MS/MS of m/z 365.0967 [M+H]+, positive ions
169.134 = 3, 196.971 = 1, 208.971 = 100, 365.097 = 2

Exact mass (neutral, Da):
364.0899
Anyone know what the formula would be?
C16H21BrN4O
Annotated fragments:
208.971 C8H6BrN2+
Which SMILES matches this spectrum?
CC(=O)N1CCCC(CNCc2cnc3ccc(Br)cn23)C1
MS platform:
Orbitrap ID-X
Which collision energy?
NCE 15
